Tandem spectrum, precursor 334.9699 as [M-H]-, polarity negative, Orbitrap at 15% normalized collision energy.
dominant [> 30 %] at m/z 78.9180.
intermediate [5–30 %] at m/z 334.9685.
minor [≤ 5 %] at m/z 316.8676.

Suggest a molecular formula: C10H13BrN2O4S
Proposed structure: COC(=O)c1nc(NC(=O)OC(C)(C)C)sc1Br
